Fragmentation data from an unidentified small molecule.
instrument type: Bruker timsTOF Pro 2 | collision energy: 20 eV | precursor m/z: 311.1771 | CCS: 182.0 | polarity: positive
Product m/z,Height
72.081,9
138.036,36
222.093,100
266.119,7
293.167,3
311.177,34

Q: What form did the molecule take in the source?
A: [M+H]+
Q: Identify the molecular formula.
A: C16H23FN2O3
Q: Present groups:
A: amide; alcohol; benzene ring; aryl fluoride
Q: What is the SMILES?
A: CCN(CCO)C(=O)c1ccc(NC(=O)CC(C)C)c(F)c1
